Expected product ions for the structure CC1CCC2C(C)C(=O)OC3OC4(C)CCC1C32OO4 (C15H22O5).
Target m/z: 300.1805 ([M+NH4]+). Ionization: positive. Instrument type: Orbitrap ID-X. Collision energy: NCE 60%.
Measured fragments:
strong (>30%): 43.0178 58.0649 67.0540 71.0488 79.0541 81.0696 91.0541 93.0696 95.0854 105.0696 107.0855
